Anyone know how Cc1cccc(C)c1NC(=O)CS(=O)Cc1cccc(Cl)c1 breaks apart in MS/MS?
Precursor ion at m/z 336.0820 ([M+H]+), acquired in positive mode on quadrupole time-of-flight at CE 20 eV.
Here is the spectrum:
x = 120.0815 | RelativeIntensity = 7 / x = 122.0973 | RelativeIntensity = 5 / x = 125.0159 | RelativeIntensity = 100 / x = 145.0895 | RelativeIntensity = 2 / x = 152.0542 | RelativeIntensity = 5 / x = 156.9881 | RelativeIntensity = 3 / x = 160.0761 | RelativeIntensity = 2 / x = 163.1001 | RelativeIntensity = 15 / x = 171.0041 | RelativeIntensity = 3 / x = 194.0643 | RelativeIntensity = 5 / x = 210.0592 | RelativeIntensity = 7 / x = 211.0673 | RelativeIntensity = 11 / x = 214.9949 | RelativeIntensity = 2 / x = 246.1047 | RelativeIntensity = 28 / x = 318.0721 | RelativeIntensity = 2 / x = 336.0828 | RelativeIntensity = 43
CCS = 171.8
